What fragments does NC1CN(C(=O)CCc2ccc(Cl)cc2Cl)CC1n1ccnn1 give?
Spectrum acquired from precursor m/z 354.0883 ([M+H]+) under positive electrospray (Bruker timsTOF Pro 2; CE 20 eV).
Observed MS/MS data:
STRONG (>30%): 85.0761, 126.1029, 285.0559, 354.0886 | MEDIUM (5-30%): 68.0494, 97.0761, 109.0762, 326.0814 | WEAK (<5%): 83.0603, 172.9924
